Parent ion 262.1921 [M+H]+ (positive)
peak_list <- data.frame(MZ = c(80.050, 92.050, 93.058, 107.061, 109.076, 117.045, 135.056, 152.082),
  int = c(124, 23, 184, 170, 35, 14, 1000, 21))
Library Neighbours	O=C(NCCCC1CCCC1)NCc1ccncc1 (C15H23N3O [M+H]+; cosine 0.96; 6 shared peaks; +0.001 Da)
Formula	C15H23N3O
Fragments	135.056 C7H7N2O+, 109.076 C6H9N2+, 107.061 C6H7N2+, 93.058 C6H7N+, 80.050 C5H6N+
Groups	urea; pyridine; long alkyl chain
Name	1-cyclooctyl-3-[(pyridin-4-yl)methyl]urea
Smiles	O=C(NCc1ccncc1)NC1CCCCCCC1
Instrument	Bruker timsTOF Pro 2
Collision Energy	40 eV
Ccs	174.3
